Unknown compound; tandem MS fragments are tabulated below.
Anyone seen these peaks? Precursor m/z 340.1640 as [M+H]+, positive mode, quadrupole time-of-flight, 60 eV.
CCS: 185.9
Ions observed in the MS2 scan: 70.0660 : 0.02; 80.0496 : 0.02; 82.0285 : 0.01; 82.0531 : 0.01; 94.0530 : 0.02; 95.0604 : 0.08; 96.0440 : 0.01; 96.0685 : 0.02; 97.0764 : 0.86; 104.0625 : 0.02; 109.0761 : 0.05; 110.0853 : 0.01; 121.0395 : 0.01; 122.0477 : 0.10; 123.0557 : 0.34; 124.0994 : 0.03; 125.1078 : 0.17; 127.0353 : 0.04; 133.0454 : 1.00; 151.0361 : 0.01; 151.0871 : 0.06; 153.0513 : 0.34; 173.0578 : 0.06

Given [M+H]+, one obtains M = 340.1640 - 1.0073 = 339.1567 Da.
Elemental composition C17H20F3N3O (+2.6 ppm, RDBE 8), picked from 42 formulas within 10 ppm.
Subformula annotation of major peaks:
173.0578 C9H8F3+, loss of C8H13N3O
153.0513 C9H7F2+, loss of C8H14FN3O
125.1078 C7H13N2+, loss of C10H8F3NO
123.0557 C6H7N2O+, loss of C11H14F3N
122.0477 C6H6N2O+, loss of C11H15F3N
97.0764 C5H9N2+, loss of C12H12F3NO
95.0604 C5H7N2+, loss of C12H14F3NO
Fragmentation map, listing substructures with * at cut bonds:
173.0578 *C(C)c1ccc(C(F)(F)F)cc1
125.1078 *c1c(C)nn(CC)c1C
123.0557 *C(=O)c1c(C)nn(*)c1C
122.0477 *C(=O)c1c(C)nn(*)c1C
Record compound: 1-ethyl-3,5-dimethyl-N-{1-[4-(trifluoromethyl)phenyl]ethyl}-1H-pyrazole-4-carboxamide [C17H20F3N3O] CCn1nc(C)c(C(=O)NC(C)c2ccc(C(F)(F)F)cc2)c1C
Other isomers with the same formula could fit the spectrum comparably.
